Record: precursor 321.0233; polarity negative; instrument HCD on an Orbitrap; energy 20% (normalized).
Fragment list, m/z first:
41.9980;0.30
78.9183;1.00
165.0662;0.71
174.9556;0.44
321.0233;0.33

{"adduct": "[M-H]-", "formula": "C14H15BrN2O2", "smiles": "C(NC(=O)c1ccccc1Br)C(O)c1cccn1C"}
